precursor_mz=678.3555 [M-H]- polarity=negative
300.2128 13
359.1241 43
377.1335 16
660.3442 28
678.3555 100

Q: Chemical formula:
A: C30H49N9O9
Q: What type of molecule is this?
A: Organic acids and derivatives > Carboxylic acids and derivatives > Amino acids, peptides, and analogues
Q: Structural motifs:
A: carboxylic acid; amide; phenol; primary amine; guanidine; benzene ring
Q: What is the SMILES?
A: CC(C)C(NC(=O)C(CC(=O)O)NC(=O)C(CCCCN)NC(=O)C(N)CCCN=C(N)N)C(=O)NC(Cc1ccc(O)cc1)C(=O)O
Q: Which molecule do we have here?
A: Thymopentin
Q: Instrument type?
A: Orbitrap ID-X
Q: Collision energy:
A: NCE 20%
